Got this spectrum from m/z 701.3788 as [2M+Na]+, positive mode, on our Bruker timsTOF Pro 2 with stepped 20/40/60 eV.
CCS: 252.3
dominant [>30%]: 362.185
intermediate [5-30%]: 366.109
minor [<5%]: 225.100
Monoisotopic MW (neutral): 339.1947. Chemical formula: C20H25N3O2. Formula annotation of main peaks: 362.185 C20H25N3NaO2+, 225.100 C12H14N2NaO+. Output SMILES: O=C1C(N(CCO)Cc2cccnc2)CCCN1Cc1ccccc1.
